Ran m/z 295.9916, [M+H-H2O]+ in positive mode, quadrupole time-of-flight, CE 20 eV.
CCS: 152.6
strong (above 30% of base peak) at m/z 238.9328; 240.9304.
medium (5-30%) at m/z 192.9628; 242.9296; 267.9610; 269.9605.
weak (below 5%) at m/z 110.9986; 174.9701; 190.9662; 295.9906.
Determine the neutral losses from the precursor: C2H4 (ethylene) to 267.9610. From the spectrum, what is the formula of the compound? C10H13Cl2NO4S. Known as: 3,4-dichloro-N-(2-hydroxypropyl)-2-methoxybenzene-1-sulfonamide. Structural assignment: c1(OC)c(S(=O)(=O)NCC(C)O)ccc(Cl)c1Cl.
